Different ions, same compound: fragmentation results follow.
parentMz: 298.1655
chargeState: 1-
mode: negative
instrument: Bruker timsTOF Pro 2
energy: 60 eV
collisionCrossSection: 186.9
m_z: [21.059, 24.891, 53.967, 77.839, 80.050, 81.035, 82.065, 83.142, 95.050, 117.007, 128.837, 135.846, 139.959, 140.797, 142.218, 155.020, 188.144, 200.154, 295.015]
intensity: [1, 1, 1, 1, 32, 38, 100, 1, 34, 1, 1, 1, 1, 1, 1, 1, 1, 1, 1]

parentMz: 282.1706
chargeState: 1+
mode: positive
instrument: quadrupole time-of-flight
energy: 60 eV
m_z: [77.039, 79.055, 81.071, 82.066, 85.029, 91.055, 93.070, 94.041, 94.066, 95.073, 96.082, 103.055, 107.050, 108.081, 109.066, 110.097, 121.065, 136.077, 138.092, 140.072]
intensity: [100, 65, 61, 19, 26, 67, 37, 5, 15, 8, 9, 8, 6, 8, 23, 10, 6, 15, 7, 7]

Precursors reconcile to 299.1728 from 298.1655 as [M-H]-; 299.1739 from 282.1706 as [M+H-H2O]+.
{"formula": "C15H25NO5", "fragments": "from the [M+H-H2O]+ precursor, 93.070 C7H9+; 91.055 C7H7+; 81.071 C6H9+; 79.055 C6H7+; 77.039 C6H5+", "smiles": "COCC1(C(=O)O)CCN(C(=O)CCC2CCC(C)O2)C1"}
